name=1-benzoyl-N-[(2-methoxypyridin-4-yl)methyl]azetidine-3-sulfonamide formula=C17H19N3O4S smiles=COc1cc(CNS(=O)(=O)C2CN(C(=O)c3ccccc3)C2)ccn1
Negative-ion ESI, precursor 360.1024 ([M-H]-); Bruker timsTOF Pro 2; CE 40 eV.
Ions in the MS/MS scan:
mz,intensity,formula
108.0461,100,C6H6NO-
120.0456,81,C7H6NO-
160.0762,53,C10H10NO-
93.0220,53,C5H3NO-
64.9705,22,HO2S-
133.0659,21,C9H9O-
77.0394,20,C6H5-
63.9624,15,O2S-
163.0876,12,
146.0602,9,C9H8NO-
107.0377,7,C6H5NO-
201.0383,5,
CCS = 189.3
